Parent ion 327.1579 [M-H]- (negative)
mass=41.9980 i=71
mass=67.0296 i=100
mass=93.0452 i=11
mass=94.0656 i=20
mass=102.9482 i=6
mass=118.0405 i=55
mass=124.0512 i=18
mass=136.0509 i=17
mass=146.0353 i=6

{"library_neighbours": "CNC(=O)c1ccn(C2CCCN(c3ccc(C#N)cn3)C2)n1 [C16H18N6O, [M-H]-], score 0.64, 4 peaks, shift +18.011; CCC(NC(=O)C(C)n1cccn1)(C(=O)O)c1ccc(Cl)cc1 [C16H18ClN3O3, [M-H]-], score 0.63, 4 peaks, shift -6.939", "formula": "C16H20N6O2", "precursor_ion": "C16H19N6O2-", "fragments": "118.0405 C6H4N3-, 67.0296 C3H3N2-, 41.9980 CNO-", "diagnostic_ions": "41.9980 = cyanate", "smiles": "CNC(=O)c1ccn(C2CCCN(c3ccncc3C(N)=O)C2)n1", "instrument": "Orbitrap ID-X", "collision_energy": "NCE 60"}
